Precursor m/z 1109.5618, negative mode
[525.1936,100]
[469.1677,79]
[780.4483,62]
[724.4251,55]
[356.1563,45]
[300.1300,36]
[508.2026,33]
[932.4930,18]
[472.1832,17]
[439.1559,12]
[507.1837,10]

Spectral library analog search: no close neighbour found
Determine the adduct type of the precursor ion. [M+HCOO]-
Deduce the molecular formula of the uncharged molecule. C50H80N8O17
Instrument: Orbitrap ID-X
Collision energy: 20% (normalized)
